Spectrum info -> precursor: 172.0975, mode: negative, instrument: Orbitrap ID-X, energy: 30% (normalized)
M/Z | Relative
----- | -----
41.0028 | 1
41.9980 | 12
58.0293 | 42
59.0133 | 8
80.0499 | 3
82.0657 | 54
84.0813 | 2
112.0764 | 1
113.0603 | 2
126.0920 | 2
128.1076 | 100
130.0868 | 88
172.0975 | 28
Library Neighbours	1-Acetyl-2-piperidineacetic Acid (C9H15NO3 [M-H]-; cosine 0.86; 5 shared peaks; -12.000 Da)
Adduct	[M-H]-
Candidate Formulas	C8H15NO3 (-2.4 ppm)
Formula	C8H15NO3
Fragments	130.0868 C6H12NO2-; 128.1076 C7H14NO-; 82.0657 C5H8N-
Neutral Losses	C2H2O (ketene) to 130.0868; CO2 (carbon dioxide) to 128.1076
Smiles	CC(=O)NCCCCCC(=O)O
Name	6-Acetamidohexanoic acid
